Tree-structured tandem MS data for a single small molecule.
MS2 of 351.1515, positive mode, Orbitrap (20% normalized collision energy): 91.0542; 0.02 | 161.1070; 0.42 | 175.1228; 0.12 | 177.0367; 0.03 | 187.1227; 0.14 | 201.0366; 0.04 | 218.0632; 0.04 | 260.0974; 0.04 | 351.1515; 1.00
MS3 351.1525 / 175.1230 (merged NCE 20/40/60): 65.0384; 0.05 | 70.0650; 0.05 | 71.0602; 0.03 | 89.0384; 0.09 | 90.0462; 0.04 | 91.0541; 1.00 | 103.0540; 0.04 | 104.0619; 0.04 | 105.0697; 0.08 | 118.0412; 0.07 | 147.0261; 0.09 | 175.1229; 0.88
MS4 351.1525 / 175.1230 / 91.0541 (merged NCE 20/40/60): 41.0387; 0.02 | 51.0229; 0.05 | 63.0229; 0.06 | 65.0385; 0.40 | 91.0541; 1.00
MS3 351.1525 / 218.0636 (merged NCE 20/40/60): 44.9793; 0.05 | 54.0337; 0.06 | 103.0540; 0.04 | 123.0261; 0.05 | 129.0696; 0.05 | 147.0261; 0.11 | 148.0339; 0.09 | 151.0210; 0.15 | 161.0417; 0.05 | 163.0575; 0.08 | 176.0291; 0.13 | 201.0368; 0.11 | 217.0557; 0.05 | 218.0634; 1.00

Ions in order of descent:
C21H23N2OS+, minus C10H8OS gives C11H15N2+, minus C4H8N2 gives C7H7+
C21H23N2OS+, minus C9H11N gives C12H12NOS+
ADDUCT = [M+H]+
FORMULA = C21H22N2OS
SMILES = Cc1ccc2scc(N3CCN(Cc4ccccc4)CC3)c(=O)c2c1
NAME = 3-(4-benzylpiperazin-1-yl)-6-methyl-4H-thiochromen-4-one
